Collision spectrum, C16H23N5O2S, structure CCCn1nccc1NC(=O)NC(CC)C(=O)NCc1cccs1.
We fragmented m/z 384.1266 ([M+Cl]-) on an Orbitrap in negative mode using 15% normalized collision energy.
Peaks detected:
197.0741: 20.0%; 223.0532: 62.7%; 348.1483: 100.0% C16H22N5O2S-; 384.1250: 22.6%
